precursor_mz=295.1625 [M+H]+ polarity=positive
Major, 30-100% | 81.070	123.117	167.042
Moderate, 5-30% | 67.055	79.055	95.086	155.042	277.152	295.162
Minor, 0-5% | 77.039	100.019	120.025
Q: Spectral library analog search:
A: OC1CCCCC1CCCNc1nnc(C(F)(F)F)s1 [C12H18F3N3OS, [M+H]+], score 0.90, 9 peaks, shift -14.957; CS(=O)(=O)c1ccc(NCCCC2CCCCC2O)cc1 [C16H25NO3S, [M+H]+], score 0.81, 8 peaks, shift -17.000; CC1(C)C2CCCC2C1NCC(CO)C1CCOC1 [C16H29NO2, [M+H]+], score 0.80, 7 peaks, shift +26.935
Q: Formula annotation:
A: C16H20F2N2O
Q: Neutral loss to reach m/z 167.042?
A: C8H16O
Q: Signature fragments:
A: 77.039 = phenyl
Q: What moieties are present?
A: alcohol, aniline nitrogen, nitrile, benzene ring, aryl fluoride
Q: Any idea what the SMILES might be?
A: N#Cc1cc(F)c(NCC2(CCO)CCCCC2)c(F)c1
Q: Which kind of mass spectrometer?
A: Bruker timsTOF Pro 2
Q: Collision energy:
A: 20/40/60 eV combined
